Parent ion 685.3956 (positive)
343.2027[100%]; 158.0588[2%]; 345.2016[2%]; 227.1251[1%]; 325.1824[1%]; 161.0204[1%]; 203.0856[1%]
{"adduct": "[2M+H]+", "formula": "C20H26N2O3", "fragments": "343.2027 C20H27N2O3+", "groups": "amide; benzene ring; pyridine", "smiles": "c1cn(CC(=O)NCC2CCOC2C(C)(C)C)c2ccccc2c1=O", "name": "N-{[(2S,3R)-2-tert-butyloxolan-3-yl]methyl}-2-(4-oxo-1,4-dihydroquinolin-1-yl)acetamide", "instrument": "Bruker timsTOF Pro 2", "collision_energy": "60 eV", "ccs": "269.3"}
